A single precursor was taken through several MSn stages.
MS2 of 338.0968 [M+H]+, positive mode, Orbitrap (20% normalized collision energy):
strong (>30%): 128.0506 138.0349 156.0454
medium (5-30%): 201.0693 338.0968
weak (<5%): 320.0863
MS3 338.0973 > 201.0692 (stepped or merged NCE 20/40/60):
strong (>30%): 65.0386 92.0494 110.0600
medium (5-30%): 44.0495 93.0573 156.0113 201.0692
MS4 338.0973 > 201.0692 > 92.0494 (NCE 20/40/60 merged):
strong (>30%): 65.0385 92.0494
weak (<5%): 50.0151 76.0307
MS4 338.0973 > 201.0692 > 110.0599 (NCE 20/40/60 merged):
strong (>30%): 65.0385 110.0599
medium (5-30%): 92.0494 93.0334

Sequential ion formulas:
C15H17FN3O3S+ -(C7H4FNO)-> C8H13N2O2S+ -(C2H7NO2S)-> C6H6N+
{"formula": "C15H16FN3O3S", "smiles": "CN(C)S(=O)(=O)c1cccc(NC(=O)Cc2ccc(F)cn2)c1"}
